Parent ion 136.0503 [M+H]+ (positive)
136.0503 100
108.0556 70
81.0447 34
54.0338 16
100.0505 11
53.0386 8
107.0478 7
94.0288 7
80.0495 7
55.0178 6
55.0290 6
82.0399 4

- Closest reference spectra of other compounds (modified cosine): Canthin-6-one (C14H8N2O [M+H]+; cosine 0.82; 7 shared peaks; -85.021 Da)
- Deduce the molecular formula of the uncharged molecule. C6H5N3O
- Class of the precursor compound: Azoles
- Which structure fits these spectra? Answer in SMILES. c1coc(-c2ncn[nH]2)c1
- Structure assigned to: 3-(furan-2-yl)-1H-1,2,4-triazole
- Instrument: Orbitrap ID-X, MSn scans merged into one pseudo-MS2
- Energy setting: NCE 20/40/45/60 merged
